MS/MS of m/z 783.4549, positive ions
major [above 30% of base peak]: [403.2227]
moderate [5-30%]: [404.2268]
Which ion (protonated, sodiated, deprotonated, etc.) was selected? [2M+Na]+
Neutral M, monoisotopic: 380.2325
Best-fit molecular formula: C21H28N6O
Annotate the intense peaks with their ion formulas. 403.2227 C21H28N6NaO+
MS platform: Bruker timsTOF Pro 2
Energy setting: stepped 20/40/60 eV
Collision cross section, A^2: 286.2
